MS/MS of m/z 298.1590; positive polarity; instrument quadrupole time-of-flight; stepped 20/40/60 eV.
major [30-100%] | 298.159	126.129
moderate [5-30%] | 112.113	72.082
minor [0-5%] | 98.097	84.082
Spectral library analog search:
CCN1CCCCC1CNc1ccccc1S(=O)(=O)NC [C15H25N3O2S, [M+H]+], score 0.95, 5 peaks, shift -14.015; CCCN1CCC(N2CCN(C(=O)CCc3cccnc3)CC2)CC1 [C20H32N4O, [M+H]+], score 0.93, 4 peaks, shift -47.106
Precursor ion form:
[M+H]+
Monoisotopic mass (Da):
297.1511
Formula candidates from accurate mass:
C22H19N (-0.1 ppm), C12H17F2N7 (+1.3 ppm), C14H23N3O2S (+2.1 ppm), C11H21F2N3O4 (+5.8 ppm), C16H24ClNO2 (+7.3 ppm); 20 CHNOPSFCl formulas within 10 ppm
Elemental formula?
C14H23N3O2S
Molecular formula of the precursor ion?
C14H24N3O2S+
Label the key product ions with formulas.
126.129 C8H16N+; 112.113 C7H14N+; 72.082 C4H10N+
Can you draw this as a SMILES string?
CCN1CCCCC1CNc1ccccc1S(N)(=O)=O
